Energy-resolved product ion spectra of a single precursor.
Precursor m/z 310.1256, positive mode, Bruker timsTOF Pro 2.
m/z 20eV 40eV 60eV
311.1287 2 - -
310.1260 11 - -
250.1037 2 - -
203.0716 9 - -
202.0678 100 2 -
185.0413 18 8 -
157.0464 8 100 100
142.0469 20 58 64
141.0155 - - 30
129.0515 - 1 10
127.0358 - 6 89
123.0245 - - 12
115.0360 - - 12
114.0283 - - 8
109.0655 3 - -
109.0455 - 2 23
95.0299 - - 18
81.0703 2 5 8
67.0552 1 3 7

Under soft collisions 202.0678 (C9H10F2NO2+) leads; under hard collisions 157.0464 (C8H7F2O+) leads.
- Adduct: [M+H]+
- Determine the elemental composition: C16H17F2NO3
- Translate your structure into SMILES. C(C(=O)NC(C(=O)OC)c1cc(F)ccc1F)C1C=CCC1
